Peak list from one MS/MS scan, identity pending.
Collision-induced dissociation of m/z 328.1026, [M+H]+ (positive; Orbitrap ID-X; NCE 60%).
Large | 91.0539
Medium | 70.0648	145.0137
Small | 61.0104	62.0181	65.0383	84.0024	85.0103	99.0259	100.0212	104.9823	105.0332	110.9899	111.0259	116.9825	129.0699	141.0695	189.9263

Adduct [M+H]+ -> M = 328.1026 - 1.0073 = 327.0953 Da
Exam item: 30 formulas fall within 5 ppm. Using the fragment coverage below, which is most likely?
C9H22N5O2PS2 +0.2 ppm, 98%
C8H18FN7O2S2 +1.8 ppm, 98%
C15H21NO3S2 -2.9 ppm, 99%
C13H15F2N5OS -3.7 ppm, 90%
C13H20F3NOS2 +4.5 ppm, 96%
Fragment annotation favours C15H21NO3S2, with a -2.9 ppm error and RDBE of 6.
Fragment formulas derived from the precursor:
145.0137 C6H9S2+, loss of C9H13NO3
116.9825 C4H5S2+, loss of C11H17NO3
99.0259 C5H7S+, loss of C10H15NO3S
91.0539 C7H7+, loss of C8H15NO3S2; benzyl/tropylium
85.0103 C4H5S+, loss of C11H17NO3S
70.0648 C4H8N+, loss of C11H14O3S2
Candidate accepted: O=C(COCc1ccccc1)NCC1(O)CSCCSC1, C15H21NO3S2.
